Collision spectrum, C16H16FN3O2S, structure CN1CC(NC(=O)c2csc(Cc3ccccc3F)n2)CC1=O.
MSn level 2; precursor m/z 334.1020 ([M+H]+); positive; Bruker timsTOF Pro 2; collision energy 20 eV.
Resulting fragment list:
High [30-100%] at m/z 334.103 [C16H17FN3O2S+]	237.050 [C11H10FN2OS+]	220.023 [C11H7FNOS+]	98.060 [C5H8NO+].
Low [0-5%] at m/z 238.034.
CCS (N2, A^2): 181.9
